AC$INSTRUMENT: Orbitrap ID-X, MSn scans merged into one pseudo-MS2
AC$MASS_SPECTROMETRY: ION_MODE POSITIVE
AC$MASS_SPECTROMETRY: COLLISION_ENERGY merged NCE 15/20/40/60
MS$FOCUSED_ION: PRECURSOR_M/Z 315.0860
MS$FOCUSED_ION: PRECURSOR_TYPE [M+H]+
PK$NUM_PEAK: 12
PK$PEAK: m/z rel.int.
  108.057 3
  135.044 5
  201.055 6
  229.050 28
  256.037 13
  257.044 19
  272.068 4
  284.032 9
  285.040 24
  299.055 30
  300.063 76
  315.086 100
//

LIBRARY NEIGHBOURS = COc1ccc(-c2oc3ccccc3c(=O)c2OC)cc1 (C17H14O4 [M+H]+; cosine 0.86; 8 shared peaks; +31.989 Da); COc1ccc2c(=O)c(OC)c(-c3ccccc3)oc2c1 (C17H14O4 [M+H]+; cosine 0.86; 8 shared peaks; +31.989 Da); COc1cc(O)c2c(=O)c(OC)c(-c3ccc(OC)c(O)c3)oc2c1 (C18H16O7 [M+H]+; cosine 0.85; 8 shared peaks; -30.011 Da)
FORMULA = C17H14O6
NP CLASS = Shikimates and Phenylpropanoids > Flavonoids > Flavonols
SMILES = COc1c(-c2ccc(OC)cc2)oc2cc(O)cc(O)c2c1=O
NAME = Ermanin
REPORTED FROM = Tanacetum microphyllum, Agnorhiza bolanderi, Zingiber zerumbet and 6 more
